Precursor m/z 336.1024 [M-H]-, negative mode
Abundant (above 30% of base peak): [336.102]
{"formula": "C15H19N3O4S", "precursor_ion": "C15H18N3O4S-", "instrument": "Orbitrap ID-X", "collision_energy": "20% (normalized)"}
